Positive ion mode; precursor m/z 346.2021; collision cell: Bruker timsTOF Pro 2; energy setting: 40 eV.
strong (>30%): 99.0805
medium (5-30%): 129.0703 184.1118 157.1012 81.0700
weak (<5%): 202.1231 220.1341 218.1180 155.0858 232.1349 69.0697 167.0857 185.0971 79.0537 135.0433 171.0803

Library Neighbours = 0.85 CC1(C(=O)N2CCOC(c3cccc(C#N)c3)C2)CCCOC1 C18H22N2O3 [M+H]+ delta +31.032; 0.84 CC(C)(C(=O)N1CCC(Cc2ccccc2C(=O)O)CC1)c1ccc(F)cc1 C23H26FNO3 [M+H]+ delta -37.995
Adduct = [M+H]+
Formula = C20H27NO4
Smiles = CC1(C(=O)N2CCC(Cc3ccccc3C(=O)O)CC2)CCCOC1
Name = 2-{[1-(3-methyloxane-3-carbonyl)piperidin-4-yl]methyl}benzoic acid
